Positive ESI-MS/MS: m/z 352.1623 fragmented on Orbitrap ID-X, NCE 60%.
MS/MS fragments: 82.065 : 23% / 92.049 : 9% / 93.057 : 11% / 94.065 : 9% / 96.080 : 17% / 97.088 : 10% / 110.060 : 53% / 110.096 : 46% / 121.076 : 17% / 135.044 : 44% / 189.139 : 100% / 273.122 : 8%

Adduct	[M+H]+
Formula	C18H20F3N3O
Smiles	c1ccc(C(F)(F)F)nc1OCC1CCN(Cc2ccccn2)CC1
